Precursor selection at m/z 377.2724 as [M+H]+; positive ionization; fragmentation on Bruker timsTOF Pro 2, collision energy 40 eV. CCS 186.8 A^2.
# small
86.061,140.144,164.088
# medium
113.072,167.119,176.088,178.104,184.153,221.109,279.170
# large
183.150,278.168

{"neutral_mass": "376.2638", "fragments": "278.168 C15H21FN3O+, 221.109 C12H14FN2O+, 183.150 C10H19N2O+, 178.104 C11H13FN+, 176.088 C11H11FN+, 167.119 C9H15N2O+, 140.144 C9H18N+, 113.072 C5H9N2O+", "formula": "C21H33FN4O", "rdbe": "7", "groups": "tertiary amine, aniline nitrogen, urea, benzene ring, piperidine, pyrrolidine, aryl fluoride", "smiles": "CC1CCCCN1C(C)CNC(=O)NCC1CCN(c2ccc(F)cc2)C1"}
